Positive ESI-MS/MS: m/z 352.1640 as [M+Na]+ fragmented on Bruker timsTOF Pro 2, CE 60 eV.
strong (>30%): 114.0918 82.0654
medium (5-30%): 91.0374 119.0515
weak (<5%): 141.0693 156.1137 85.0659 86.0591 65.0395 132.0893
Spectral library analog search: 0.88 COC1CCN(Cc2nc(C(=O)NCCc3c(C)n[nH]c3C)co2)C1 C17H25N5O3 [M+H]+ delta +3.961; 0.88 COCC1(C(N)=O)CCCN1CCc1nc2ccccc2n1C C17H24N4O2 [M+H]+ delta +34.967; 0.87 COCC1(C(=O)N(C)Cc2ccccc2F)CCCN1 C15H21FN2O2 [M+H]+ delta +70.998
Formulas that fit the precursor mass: C12H29Cl2N5O (-0.4 ppm), C18H23N3O3 (+2.5 ppm), C10H28ClN7OS (-5.1 ppm), C14H29ClFNO4 (-6.5 ppm); 36 CHNOPSFCl formulas within 10 ppm
Which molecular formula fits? C18H23N3O3
Annotated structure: CNC(=O)C1(COC)CCCN1Cc1cc(-c2ccccc2)on1
